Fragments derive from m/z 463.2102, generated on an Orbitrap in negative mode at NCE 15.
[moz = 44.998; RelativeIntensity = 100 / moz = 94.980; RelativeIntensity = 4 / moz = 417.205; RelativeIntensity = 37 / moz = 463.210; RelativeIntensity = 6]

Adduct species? [M+HCOO]-
What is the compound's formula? C23H26N6O2
Formula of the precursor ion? C24H27N6O4-
Which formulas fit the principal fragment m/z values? 417.205 C23H25N6O2-
Annotated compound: 4-METHYL-3-(2-OXOPYRROLIDIN-1-YL)-N-(1-{[1,2,4]TRIAZOLO[4,3-A]PYRIDIN-3-YL}PIPERIDIN-4-YL)BENZAMIDE
Deduced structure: C1(NC(=O)c2ccc(C)c(N3CCCC3=O)c2)CCN(c2nnc3ccccn23)CC1
